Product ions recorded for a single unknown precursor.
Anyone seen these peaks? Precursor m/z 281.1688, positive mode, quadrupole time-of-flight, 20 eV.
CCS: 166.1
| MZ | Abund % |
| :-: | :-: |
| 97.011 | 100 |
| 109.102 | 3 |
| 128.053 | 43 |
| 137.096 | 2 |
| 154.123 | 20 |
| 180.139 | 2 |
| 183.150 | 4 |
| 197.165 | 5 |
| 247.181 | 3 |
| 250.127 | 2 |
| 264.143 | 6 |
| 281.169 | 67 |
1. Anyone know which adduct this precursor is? [M+H]+
2. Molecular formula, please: C15H24N2OS
3. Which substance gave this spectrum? 2-amino-N-methyl-N-[(thiophen-2-yl)methyl]cyclooctane-1-carboxamide
4. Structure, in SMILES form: CN(Cc1cccs1)C(=O)C1CCCCCCC1N
